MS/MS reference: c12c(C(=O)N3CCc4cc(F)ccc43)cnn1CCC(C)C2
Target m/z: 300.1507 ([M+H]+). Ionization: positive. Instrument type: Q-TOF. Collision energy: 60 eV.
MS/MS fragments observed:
{(93.045,5%) (C5H5N2+),(94.029,7%),(109.044,8%) (C7H6F+),(121.040,100%) (C6H5N2O+),(126.034,3%) (C9H4N+),(135.092,2%),(136.056,4%) (C8H7FN+),(146.041,7%) (C9H5FN+),(163.087,79%) (C9H11N2O+)}
